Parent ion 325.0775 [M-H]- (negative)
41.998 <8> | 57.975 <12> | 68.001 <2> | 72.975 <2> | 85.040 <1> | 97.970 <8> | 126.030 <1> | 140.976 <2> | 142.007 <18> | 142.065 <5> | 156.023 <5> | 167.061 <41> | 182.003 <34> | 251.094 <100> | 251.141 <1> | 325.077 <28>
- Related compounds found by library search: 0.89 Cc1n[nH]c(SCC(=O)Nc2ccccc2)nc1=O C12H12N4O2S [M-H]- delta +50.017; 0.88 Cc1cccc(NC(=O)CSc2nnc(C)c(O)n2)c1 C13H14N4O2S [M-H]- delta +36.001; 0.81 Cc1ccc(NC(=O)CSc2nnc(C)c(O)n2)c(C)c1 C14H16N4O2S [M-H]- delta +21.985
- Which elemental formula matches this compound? C16H14N4O2S
- Assign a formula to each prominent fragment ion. 182.003 C6H4N3O2S-; 142.007 C4H4N3OS-; 57.975 CNS-
- Structure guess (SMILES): Cc1n[nH]c(SCC(=O)Nc2ccc3ccccc3c2)nc1=O
- Instrument: Orbitrap ID-X
- Energy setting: NCE 20/30/60 merged
